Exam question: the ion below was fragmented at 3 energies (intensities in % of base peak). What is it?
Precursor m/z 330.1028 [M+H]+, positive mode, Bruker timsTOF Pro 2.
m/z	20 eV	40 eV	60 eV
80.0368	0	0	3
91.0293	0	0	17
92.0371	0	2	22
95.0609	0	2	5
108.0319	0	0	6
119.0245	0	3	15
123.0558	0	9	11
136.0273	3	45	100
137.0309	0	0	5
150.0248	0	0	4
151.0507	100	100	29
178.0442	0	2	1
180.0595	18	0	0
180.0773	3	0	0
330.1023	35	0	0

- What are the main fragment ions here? 180.0595 C8H10N3S+, 151.0507 C7H7N2O2+, 123.0558 C6H7N2O+, 119.0245 C6H3N2O+, 92.0371 C5H4N2+, 91.0293 C5H3N2+
- Formula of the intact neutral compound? C15H15N5O2S
- SMILES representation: COc1ncccc1NC(=O)Nc1sc2c(c1C#N)CCNC2
